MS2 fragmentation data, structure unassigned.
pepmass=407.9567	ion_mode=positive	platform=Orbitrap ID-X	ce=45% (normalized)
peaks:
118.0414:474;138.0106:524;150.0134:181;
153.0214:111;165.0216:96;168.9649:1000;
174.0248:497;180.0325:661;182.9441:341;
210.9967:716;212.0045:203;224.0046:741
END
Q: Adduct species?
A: [M+H]+
Q: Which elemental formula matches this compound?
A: C16H11BrClN3OS
Q: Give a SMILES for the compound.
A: O=C(CSc1n[nH]c(-c2ccccc2Cl)n1)c1ccc(Br)cc1
